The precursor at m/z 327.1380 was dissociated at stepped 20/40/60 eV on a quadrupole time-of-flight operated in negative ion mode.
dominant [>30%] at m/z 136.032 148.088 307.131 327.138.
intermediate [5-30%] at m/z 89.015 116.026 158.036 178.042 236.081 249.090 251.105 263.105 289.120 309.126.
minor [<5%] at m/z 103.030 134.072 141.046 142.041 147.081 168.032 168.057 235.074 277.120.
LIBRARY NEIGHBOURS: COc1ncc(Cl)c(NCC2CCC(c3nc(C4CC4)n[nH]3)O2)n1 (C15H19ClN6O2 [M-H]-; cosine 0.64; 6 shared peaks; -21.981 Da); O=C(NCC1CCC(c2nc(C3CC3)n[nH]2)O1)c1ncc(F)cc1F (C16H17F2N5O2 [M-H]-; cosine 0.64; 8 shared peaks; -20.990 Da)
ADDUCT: [M-H]-
FORMULA: C16H17FN6O
NEUTRAL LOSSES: FH (hydrogen fluoride) to 307.131
RDBE: 11
GROUPS: nitrile; pyridine; aryl fluoride
SMILES: N#Cc1cnc(NCC2CCC(c3nc(C4CC4)n[nH]3)O2)c(F)c1
NAME: 6-({[(2R,5S)-5-(3-cyclopropyl-1H-1,2,4-triazol-5-yl)oxolan-2-yl]methyl}amino)-5-fluoropyridine-3-carbonitrile
